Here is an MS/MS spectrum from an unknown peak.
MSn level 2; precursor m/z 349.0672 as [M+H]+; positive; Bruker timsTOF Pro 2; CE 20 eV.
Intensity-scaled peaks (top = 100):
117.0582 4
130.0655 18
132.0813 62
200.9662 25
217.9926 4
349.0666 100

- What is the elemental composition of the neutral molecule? C15H17BrN4O
- Elucidated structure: CCn1cc(Br)c(C(=O)NC(c2cccnc2)C2CC2)n1
